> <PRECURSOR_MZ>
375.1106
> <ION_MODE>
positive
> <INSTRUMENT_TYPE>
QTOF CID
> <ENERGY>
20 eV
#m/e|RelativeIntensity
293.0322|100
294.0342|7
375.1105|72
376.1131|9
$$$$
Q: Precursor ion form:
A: [M+H]+
Q: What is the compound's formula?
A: C15H17F3N4O2S
Q: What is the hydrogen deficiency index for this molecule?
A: 8
Q: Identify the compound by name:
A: N-(1-cyclohexyl-1H-1,2,4-triazol-3-yl)-3-(trifluoromethyl)benzene-1-sulfonamide
Q: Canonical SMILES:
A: S(=O)(=O)(Nc1ncn(C2CCCCC2)n1)c1cccc(C(F)(F)F)c1
